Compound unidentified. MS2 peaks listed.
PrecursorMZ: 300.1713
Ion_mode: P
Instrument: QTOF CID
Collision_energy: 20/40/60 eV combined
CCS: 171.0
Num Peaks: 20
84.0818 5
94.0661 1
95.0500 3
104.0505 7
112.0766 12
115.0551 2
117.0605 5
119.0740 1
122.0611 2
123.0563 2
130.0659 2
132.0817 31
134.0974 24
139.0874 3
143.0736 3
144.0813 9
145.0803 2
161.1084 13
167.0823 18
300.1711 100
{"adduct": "[M+H]+", "formula": "C17H21N3O2", "smiles": "O=C1CCCCC(C(=O)N2CCC=C(c3ccncc3)C2)N1"}
